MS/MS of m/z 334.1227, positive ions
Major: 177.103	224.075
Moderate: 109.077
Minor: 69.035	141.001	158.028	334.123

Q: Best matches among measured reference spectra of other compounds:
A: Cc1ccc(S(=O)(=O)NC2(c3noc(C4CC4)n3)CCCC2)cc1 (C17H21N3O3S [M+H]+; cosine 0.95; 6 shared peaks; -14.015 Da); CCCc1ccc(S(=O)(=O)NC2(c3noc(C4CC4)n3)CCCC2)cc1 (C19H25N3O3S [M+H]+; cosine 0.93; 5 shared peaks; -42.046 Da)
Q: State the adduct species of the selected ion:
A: [M+H]+
Q: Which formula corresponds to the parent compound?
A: C16H19N3O3S
Q: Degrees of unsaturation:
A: 9
Q: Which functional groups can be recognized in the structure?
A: sulfonamide; benzene ring
Q: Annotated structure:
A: O=S(=O)(NC1(c2noc(C3CC3)n2)CCCC1)c1ccccc1
Q: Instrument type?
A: Bruker timsTOF Pro 2
Q: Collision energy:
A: 20 eV
Q: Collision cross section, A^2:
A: 173.9
